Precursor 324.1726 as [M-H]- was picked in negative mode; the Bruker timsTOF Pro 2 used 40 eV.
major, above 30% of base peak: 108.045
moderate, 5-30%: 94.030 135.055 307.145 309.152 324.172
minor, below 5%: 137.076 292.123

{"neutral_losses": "H3N (ammonia) to 307.145", "formula": "C19H23N3O2", "name": "8-(aminomethyl)-N-methyl-N-[(6-oxo-1,6-dihydropyridin-2-yl)methyl]-5,6,7,8-tetrahydronaphthalene-2-carboxamide", "smiles": "CN(Cc1cccc(=O)[nH]1)C(=O)c1ccc2c(c1)C(CN)CCC2"}
